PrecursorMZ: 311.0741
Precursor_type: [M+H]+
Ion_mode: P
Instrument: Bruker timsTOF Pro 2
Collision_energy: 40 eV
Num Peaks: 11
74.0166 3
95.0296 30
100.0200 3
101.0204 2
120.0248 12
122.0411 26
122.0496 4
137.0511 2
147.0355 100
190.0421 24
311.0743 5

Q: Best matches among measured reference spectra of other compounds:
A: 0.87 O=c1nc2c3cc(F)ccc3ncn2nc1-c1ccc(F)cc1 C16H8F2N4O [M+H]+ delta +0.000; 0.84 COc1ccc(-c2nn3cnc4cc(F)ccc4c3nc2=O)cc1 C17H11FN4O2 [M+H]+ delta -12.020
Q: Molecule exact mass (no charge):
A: 310.0666
Q: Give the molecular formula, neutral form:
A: C16H8F2N4O
Q: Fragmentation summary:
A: 95.0296 C6H4F+
Q: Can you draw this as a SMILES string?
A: O=c1nc2c3ccc(F)cc3ncn2nc1-c1ccc(F)cc1
